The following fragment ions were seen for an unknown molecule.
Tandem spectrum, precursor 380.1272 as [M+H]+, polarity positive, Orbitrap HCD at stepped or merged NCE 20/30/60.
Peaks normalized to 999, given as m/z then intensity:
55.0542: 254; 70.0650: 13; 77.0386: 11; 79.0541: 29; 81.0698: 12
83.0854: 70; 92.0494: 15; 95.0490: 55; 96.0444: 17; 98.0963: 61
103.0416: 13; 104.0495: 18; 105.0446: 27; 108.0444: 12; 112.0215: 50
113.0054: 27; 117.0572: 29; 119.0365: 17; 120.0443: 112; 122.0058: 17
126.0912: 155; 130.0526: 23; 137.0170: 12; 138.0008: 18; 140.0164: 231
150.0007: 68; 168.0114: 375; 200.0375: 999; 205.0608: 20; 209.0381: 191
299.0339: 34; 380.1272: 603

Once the [M+H]+ adduct is accounted for, M = 380.1272 - 1.0073 = 379.1199 Da.
At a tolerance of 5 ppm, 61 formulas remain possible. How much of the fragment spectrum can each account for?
C15H23F2N3O2S2 -0.1 ppm, 99%
C17H21N3O5S -0.7 ppm, 99%
C12H22ClN7O3S +1.5 ppm, 98%
C11H22N7O4PS +2.0 ppm, 99%
C10H21N9O3S2 -2.5 ppm, 98%
Coverage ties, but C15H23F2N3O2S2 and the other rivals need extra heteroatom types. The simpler C17H21N3O5S is right (-0.7 ppm; RDBE 9).
Fragment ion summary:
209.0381 C9H9N2O2S+, loss of C8H13NO3
200.0375 C8H10NO3S+, loss of C9H12N2O2
168.0114 C7H6NO2S+, loss of C10H16N2O3
140.0164 C6H6NOS+, loss of C11H16N2O4
126.0912 C7H12NO+, loss of C10H10N2O4S
120.0443 C7H6NO+, loss of C10H16N2O4S
55.0542 C4H7+, loss of C13H15N3O5S
The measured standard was METHYL [3-(1-AZEPANYLCARBONYL)-4,4-DIOXIDO-1H-4,1,2-BENZOTHIADIAZIN-1-YL]ACETATE (C17H21N3O5S), SMILES COC(=O)CN1N=C(C(=O)N2CCCCCC2)S(=O)(=O)c2ccccc21.
